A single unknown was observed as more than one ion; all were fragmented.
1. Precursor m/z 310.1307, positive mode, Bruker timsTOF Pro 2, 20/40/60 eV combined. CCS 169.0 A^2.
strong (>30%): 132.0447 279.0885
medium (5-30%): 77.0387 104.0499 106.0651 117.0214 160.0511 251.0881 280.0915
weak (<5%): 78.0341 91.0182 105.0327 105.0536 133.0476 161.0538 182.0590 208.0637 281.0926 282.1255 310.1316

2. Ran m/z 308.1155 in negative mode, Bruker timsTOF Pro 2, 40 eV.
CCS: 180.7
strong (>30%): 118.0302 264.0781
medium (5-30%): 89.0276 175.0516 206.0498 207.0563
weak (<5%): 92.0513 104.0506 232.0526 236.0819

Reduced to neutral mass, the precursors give 309.1234 from 310.1307 as [M+H]+, 309.1228 from 308.1155 as [M-H]-.
{"formula": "C16H15N5O2", "fragments": "from the [M-H]- precursor, 264.0781 C15H10N3O2-, 175.0516 C9H7N2O2-, 118.0302 C7H4NO-, 104.0506 C7H6N-, 89.0276 C6H3N-", "smiles": "c12ccc(C(=O)Nc3cccc(C(=O)NC)c3)cc1nnn2C"}
